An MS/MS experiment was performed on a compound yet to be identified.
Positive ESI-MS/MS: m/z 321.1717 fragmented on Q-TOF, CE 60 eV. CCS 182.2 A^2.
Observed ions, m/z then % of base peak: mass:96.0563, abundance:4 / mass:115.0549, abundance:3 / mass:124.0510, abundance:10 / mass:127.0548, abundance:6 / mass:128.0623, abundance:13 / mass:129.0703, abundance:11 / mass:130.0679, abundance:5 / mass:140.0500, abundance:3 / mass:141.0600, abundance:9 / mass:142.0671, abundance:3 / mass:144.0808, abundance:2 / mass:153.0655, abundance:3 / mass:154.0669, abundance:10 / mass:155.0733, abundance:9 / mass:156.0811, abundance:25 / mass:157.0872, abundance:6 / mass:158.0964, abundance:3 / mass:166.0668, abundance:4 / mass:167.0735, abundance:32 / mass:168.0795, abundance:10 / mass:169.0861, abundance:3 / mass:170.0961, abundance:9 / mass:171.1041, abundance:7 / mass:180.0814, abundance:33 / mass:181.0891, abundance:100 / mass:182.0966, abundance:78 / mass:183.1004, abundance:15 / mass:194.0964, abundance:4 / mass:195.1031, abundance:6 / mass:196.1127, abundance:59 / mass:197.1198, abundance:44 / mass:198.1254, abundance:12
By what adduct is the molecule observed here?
[M+H]+
Formula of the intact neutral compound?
C19H20N4O
Structure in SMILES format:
Cc1cc(C)c2nc(C3CC3)cc(C(=O)Nc3ccn(C)n3)c2c1
